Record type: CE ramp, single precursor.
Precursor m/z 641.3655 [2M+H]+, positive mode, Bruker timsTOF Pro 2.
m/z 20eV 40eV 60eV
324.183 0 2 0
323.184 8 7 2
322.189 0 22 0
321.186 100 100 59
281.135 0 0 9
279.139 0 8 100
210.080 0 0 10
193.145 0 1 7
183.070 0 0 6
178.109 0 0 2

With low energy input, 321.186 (C15H25N6S+) is the prominent product ion; with high energy input, 279.139 (C12H19N6S+) is.
FRAGMENTS	321.186 C15H25N6S+; 279.139 C12H19N6S+
FORMULA	C15H24N6S
SMILES	CC(C)c1nsc(N2CCC(c3nncn3C(C)C)CC2)n1
NAME	1-[3-(propan-2-yl)-1,2,4-thiadiazol-5-yl]-4-[4-(propan-2-yl)-4H-1,2,4-triazol-3-yl]piperidine
